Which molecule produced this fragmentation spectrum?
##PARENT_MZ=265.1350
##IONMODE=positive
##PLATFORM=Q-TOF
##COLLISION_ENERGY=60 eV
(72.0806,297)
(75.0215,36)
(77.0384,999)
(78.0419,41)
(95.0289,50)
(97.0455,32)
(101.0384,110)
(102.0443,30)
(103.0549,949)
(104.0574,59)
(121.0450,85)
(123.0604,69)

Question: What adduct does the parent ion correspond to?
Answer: [M+H-NH3]+
Question: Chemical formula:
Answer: C14H20FN3O2
Question: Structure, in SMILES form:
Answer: CC(C)(CNC(=O)NCCc1cccc(F)c1)C(N)=O
Question: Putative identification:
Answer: 3-({[2-(3-fluorophenyl)ethyl]carbamoyl}amino)-2,2-dimethylpropanamide
